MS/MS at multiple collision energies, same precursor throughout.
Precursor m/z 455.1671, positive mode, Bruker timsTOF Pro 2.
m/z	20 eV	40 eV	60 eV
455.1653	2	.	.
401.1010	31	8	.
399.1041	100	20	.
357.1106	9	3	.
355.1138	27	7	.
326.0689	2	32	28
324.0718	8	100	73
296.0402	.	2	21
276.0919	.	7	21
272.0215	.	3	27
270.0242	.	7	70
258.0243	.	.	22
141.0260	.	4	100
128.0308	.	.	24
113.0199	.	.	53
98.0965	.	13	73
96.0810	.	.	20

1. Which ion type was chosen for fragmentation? [M+H]+
2. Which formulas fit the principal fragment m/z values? 399.1041 C17H18ClF2N4O3+, 324.0718 C15H13ClF2N3O+, 296.0402 C13H9ClF2N3O+, 270.0242 C11H7ClF2N3O+, 258.0243 C10H7ClF2N3O+, 113.0199 C6H3F2+, 98.0965 C6H12N+, 96.0810 C6H10N+
3. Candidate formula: C21H25ClF2N4O3
4. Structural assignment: CN(C(=O)OC(C)(C)C)C1CCCN(c2cnn(-c3ccc(F)cc3F)c(=O)c2Cl)C1
